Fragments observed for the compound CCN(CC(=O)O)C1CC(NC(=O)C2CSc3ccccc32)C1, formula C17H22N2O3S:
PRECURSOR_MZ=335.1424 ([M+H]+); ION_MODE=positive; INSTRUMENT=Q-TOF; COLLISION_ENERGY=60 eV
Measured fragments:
#m/z,height,annotation
70.0657,68,C4H8N+
82.0655,60,C5H8N+
91.0549,645,C7H7+
134.0193,29,C8H6S+
135.0271,999,C8H7S+
137.0223,59,
CCS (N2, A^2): 186.1
